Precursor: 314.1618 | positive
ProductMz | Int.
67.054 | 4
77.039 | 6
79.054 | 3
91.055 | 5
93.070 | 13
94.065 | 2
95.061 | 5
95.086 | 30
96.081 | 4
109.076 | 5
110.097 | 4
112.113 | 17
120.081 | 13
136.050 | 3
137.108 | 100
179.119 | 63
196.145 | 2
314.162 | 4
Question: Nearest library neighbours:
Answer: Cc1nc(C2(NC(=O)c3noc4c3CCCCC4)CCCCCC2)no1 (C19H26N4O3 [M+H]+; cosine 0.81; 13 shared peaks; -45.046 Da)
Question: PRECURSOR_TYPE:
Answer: [M+H]+
Question: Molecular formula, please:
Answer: C16H19N5O2
Question: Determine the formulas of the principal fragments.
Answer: 179.119 C10H15N2O+; 137.108 C8H13N2+; 120.081 C8H10N+; 112.113 C7H14N+; 109.076 C6H9N2+; 95.086 C7H11+; 93.070 C7H9+; 91.055 C7H7+
Question: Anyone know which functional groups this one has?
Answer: amide; nitrile
Question: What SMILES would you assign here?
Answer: Cc1nc(C2(NC(=O)c3cc(C#N)c[nH]3)CCCCCC2)no1
Question: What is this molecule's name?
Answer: 4-cyano-N-[1-(5-methyl-1,2,4-oxadiazol-3-yl)cycloheptyl]-1H-pyrrole-2-carboxamide
Question: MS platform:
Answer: Bruker timsTOF Pro 2
Question: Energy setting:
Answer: stepped 20/40/60 eV
Question: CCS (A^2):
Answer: 179.0
